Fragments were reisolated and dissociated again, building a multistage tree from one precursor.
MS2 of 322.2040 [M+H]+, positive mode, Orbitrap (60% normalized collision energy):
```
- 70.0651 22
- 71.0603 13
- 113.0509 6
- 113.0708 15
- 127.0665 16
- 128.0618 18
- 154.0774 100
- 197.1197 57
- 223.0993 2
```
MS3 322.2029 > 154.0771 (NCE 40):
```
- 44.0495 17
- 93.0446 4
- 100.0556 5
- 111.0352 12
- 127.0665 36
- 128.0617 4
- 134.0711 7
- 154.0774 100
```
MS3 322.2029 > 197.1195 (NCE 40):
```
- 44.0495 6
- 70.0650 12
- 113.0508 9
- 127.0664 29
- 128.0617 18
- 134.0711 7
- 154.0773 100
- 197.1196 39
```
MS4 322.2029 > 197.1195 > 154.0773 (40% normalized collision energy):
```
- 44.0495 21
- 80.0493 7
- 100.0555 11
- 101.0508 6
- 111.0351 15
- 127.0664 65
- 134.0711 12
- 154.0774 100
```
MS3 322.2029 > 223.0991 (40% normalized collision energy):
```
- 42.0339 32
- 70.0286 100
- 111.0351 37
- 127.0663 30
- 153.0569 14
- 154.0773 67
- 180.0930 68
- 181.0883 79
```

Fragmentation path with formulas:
C16H25FN5O+ -(C9H16N2O)-> C7H9FN3+
C16H25FN5O+ -(C7H11NO)-> C9H14FN4+ -(C2H5N)-> C7H9FN3+
C16H25FN5O+ -(C6H13N)-> C10H12FN4O+
FORMULA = C16H24FN5O
SMILES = Cc1ncnc(N2CCN(C(=O)NC3CCCCC3)CC2)c1F
NAME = N-Cyclohexyl-4-(5-fluoro-6-methylpyrimidin-4-yl)piperazine-1-carboxamide
